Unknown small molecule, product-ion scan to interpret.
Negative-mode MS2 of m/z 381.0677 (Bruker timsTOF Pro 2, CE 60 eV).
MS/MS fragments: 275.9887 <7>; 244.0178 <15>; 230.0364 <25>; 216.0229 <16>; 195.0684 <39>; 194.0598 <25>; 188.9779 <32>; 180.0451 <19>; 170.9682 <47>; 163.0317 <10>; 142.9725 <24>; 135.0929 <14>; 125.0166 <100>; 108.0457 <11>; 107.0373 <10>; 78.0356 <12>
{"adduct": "[M-H]-", "formula": "C17H19ClN2O4S", "smiles": "CCNC(=O)COc1cccc(NS(=O)(=O)c2ccc(Cl)cc2C)c1"}
